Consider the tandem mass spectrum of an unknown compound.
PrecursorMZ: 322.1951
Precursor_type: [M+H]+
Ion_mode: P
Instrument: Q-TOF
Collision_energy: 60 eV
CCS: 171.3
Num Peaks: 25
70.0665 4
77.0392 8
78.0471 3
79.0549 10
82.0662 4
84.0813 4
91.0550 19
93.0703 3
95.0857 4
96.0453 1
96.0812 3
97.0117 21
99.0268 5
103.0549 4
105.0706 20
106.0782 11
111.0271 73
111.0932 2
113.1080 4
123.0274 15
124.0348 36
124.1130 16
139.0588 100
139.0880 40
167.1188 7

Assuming [M+H]+, what neutral mass results? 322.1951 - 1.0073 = 321.1878 Da.
18 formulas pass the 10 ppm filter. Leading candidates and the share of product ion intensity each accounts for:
C17H27N3OS +1.1 ppm, 99%
C14H28FN3O2S -2.5 ppm, 83%
C15H32NO2PS -4.1 ppm, 71%
C10H24FN9S +5.9 ppm, 86%
C17H24FN3O2 +8.0 ppm, 38%
The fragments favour C17H27N3OS (+1.1 ppm; RDBE 6).
Consistent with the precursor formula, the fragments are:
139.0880 C7H11N2O+, loss of C10H17NS
139.0588 C8H11S+, loss of C9H17N3O
124.0348 C7H8S+, loss of C10H20N3O
111.0271 C6H7S+, loss of C11H21N3O
105.0706 C8H9+, loss of C9H19N3OS
97.0117 C5H5S+, loss of C12H23N3O
91.0550 C7H7+, loss of C10H21N3OS
Fragments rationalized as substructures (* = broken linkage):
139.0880 *C1CCN(C(=O)NC(*)C)C1
139.0588 *C(C)c1cc(C)sc1C
111.0271 *c1cc(C)sc1C
Match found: C17H27N3OS / Cc1cc(C(C)NC(=O)N2CCC(N3CCCC3)C2)c(C)s1
